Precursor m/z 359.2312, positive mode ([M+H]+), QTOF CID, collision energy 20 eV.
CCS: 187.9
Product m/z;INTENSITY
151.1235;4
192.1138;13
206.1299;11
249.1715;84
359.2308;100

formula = C17H26N8O
precursor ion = C17H27N8O+
smiles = CCc1noc(C23CCN(C)CC2CN(Cc2nnnn2C2CC2)C3)n1
